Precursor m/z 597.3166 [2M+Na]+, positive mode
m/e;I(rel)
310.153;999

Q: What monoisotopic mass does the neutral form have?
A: 287.1634
Q: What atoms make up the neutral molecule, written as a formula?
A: C16H21N3O2
Q: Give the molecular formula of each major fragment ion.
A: 310.153 C16H21N3NaO2+
Q: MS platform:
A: Bruker timsTOF Pro 2
Q: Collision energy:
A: 20 eV
Q: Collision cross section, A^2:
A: 243.6
